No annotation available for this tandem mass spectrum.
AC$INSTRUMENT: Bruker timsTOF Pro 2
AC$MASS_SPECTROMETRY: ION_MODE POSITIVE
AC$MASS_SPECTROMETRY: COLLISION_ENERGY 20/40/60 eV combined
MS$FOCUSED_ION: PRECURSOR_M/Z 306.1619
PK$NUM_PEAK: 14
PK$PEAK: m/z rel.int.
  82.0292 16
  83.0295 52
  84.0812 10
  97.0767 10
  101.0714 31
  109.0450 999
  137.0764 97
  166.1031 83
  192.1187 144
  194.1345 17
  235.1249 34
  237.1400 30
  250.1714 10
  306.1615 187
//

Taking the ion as [M+H-H2O]+, the neutral mass is 306.1619 + 17.0033 = 323.1652 Da.
Elemental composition C16H22FN3O3 (+2.1 ppm, RDBE 7), picked from 29 formulas within 10 ppm.
Interpretation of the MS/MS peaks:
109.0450 C7H6F+, loss of C9H15N3O2; fluorobenzyl
101.0714 C4H9N2O+, loss of C12H12FNO
Record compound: 3-fluoro-N-(2-{[2-(hydroxymethyl)pyrrolidine-1-carbonyl]amino}ethyl)-4-methylbenzamide [C16H22FN3O3] Cc1ccc(C(=O)NCCNC(=O)N2CCCC2CO)cc1F
Stereochemistry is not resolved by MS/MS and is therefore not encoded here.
